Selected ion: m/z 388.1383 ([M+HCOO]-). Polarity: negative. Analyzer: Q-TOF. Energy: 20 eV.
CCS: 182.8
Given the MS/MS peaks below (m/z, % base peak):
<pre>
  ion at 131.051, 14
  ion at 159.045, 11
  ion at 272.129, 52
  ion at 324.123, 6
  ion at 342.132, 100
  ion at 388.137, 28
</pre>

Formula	C17H20F3NO3
Precursor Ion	C18H21F3NO5-
Fragments	342.132 C17H19F3NO3-; 324.123 C17H17F3NO2-; 272.129 C16H18NO3-; 159.045 C10H7O2-
Smiles	O=C(N1CCC(C(O)C(F)(F)F)CC1)C1(O)Cc2ccccc2C1
